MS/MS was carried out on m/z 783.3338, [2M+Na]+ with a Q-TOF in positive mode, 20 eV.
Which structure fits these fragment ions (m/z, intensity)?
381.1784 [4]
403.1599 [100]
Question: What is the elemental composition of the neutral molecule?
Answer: C20H23F3N2O2
